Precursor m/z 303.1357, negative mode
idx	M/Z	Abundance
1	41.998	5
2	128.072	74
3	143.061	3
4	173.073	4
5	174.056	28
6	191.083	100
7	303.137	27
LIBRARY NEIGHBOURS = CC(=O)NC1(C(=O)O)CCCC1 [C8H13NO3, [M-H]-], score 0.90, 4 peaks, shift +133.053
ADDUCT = [M-H]-
NEUTRAL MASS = 304.1423
CANDIDATE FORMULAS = C11H23F3N2O2S (-0.8 ppm), C8H22ClFN6O3 (+1.3 ppm), C16H20N2O4 (+2.2 ppm), C15H25ClO4 (-3.8 ppm); 15 CHNOPSFCl formulas within 5 ppm
FORMULA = C16H20N2O4
DIAGNOSTIC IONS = 41.998 = cyanate
SMILES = C1(CNC(=O)CNC(=O)c2cccc(C)c2)(C(=O)O)CCC1
INSTRUMENT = Orbitrap ID-X
COLLISION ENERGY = NCE 30
